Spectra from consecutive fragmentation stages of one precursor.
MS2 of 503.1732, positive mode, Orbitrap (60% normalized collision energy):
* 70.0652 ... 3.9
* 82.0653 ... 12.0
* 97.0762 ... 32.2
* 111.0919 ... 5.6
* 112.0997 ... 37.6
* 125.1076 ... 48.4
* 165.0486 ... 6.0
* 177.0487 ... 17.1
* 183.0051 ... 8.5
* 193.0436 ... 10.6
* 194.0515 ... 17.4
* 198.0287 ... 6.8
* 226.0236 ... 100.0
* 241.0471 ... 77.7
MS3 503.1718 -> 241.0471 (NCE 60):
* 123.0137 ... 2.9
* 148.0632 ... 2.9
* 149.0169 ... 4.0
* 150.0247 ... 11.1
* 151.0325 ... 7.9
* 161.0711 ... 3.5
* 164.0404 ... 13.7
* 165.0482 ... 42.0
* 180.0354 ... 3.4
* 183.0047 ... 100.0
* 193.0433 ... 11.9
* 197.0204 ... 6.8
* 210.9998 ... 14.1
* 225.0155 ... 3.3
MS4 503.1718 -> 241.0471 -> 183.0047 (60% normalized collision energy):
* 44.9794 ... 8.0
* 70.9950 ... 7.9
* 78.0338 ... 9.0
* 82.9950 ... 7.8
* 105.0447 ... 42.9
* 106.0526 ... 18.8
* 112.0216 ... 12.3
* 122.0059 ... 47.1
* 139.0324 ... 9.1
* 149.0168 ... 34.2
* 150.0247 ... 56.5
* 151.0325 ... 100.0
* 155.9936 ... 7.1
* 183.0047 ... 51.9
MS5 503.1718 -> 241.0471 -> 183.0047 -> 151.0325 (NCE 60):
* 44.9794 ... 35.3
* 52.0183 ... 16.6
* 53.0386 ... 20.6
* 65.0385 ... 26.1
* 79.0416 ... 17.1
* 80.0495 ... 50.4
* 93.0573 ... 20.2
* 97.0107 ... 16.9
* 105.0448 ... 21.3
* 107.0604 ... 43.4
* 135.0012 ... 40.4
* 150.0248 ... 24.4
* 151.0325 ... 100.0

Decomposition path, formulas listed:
C23H31N6OS3+ -(C13H18N4S)-> C10H13N2OS2+ -(C3H6O)-> C7H7N2S2+ -(S)-> C7H7N2S+
Identify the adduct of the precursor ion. [M+H]+. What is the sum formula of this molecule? C23H30N6OS3. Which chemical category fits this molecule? Amino acids, peptides, and analogues. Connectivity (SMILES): CSc1cc(C)nc(SC)c1NC(=O)CN1CCN(CCSc2nc3ccccc3[nH]2)CC1.
